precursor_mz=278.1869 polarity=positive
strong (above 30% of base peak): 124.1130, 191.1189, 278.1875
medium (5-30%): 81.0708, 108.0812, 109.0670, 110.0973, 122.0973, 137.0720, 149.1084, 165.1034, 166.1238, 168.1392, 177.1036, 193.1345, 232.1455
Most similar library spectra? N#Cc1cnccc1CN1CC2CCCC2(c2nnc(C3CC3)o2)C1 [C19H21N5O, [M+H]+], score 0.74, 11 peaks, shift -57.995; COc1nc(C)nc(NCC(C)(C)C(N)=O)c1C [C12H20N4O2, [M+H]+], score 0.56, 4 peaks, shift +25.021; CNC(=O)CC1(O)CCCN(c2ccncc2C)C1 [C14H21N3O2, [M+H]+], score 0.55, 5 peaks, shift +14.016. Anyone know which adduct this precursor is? [M+H]+. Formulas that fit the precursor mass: C12H24FN3O3 (-2.0 ppm), C15H23N3O2 (+2.2 ppm), C13H28NO3P (-3.8 ppm), C10H24ClN7 (+5.2 ppm), C8H20FN9O (+7.7 ppm); 7 CHNOPSFCl formulas within 10 ppm. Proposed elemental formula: C15H23N3O2. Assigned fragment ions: 191.1189 C11H15N2O+; 165.1034 C9H13N2O+; 124.1130 C8H14N+. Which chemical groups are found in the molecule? alcohol, tertiary amine, pyrrolidine. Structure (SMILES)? C1CCC2CN(CCCO)CC12c1nnc(C2CC2)o1. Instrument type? Bruker timsTOF Pro 2. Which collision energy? 40 eV. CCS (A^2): 167.5.
